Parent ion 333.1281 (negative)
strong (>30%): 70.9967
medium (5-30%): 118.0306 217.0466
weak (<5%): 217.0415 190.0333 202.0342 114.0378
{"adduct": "[M-H]-", "neutral_mass": "334.1351", "formula": "C17H22N2O3S", "fragments": "190.0333 C10H8NOS-", "groups": "amide; alcohol; methoxy; benzene ring; thiazole", "smiles": "COc1ccc(-c2nc(C)c(C(C)NC(=O)C(C)(C)O)s2)cc1", "instrument": "Bruker timsTOF Pro 2", "collision_energy": "60 eV", "ccs": "189.4"}
